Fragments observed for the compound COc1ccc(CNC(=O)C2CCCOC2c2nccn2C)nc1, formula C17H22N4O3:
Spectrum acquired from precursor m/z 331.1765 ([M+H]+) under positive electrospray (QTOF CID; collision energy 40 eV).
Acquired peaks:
abundant: 193.097 [C10H13N2O2+] 167.118 [C9H15N2O+] 122.060 [C7H8NO+] | less abundant: 175.087 [C10H11N2O+] 165.103 [C9H13N2O+] 165.066 [C8H9N2O2+] 149.108 [C9H13N2+] 149.072 [C8H9N2O+] 147.092 [C9H11N2+] 121.077 [C7H9N2+] 120.068 [C7H8N2+] 111.044 [C6H7O2+] 109.040 [C5H5N2O+] 95.061 [C5H7N2+] | low abundance: 137.071 [C7H9N2O+] 133.076 [C8H9N2+]
